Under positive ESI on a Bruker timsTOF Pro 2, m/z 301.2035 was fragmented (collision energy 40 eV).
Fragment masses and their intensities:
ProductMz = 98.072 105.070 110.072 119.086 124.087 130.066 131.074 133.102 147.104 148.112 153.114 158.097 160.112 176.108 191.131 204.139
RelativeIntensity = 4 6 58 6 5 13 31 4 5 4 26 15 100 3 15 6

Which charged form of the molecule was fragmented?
[M+H]+
Which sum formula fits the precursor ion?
C17H25N4O+
Composition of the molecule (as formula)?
C17H24N4O
Ring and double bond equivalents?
8
SMILES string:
CCc1ccc(C2CN(Cc3n[nH]c(CC)n3)CCO2)cc1
State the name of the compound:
4-[(5-ethyl-1H-1,2,4-triazol-3-yl)methyl]-2-(4-ethylphenyl)morpholine
